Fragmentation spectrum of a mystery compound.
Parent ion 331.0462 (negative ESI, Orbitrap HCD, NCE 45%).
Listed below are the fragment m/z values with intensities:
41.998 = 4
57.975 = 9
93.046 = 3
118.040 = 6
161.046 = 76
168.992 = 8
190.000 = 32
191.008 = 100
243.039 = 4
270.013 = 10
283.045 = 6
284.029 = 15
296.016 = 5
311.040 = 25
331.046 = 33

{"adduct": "[M-H]-", "formula": "C15H10F2N4OS", "smiles": "Cc1cncc(C(=O)Nc2nc(-c3ccc(F)cc3F)cs2)n1"}
